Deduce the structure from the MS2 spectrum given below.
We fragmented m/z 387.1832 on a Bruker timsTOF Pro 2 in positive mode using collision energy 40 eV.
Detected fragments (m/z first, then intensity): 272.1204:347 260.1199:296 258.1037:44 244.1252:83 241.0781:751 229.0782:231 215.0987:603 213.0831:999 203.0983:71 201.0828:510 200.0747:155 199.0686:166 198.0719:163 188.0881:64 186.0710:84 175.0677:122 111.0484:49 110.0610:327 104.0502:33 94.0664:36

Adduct [M+H]+ -> M = 387.1832 - 1.0073 = 386.1759 Da
91 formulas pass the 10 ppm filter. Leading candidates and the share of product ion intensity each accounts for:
C20H23FN4O3 +1.3 ppm, 100%
C12H22N10O5 -4.0 ppm, 99%
C20H26N4O2S -4.5 ppm, 96%
Highest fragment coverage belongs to C20H23FN4O3, which deviates by +1.3 ppm and has RDBE 11.
Here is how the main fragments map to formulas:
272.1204 C15H15FN3O+, loss of C5H9NO2
260.1199 C14H15FN3O+, loss of C6H9NO2
241.0781 C14H10FN2O+, loss of C6H14N2O2
229.0782 C13H10FN2O+, loss of C7H14N2O2
215.0987 C13H12FN2+, loss of C7H12N2O3
213.0831 C13H10FN2+, loss of C7H14N2O3
201.0828 C12H10FN2+, loss of C8H14N2O3
Candidate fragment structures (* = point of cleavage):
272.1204 *CC1CC(=O)N(C)C1c1cnn(-c2ccc(F)cc2)c1
260.1199 *C1CC(=O)N(C)C1c1cnn(-c2ccc(F)cc2)c1
This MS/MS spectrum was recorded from CN1C(=O)CC(CNC(=O)C2CCCO2)C1c1cnn(-c2ccc(F)cc2)c1, which has the formula C20H23FN4O3.
Stereo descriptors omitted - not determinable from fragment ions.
